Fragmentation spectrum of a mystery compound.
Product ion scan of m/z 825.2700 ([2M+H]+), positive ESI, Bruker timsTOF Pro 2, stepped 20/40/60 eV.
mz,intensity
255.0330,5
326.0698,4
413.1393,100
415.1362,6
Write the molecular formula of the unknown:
C21H21ClN4O3
Suggested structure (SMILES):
CN(CC(=O)N1CCOCC1)C(=O)c1ccc2ncn(-c3ccc(Cl)cc3)c2c1
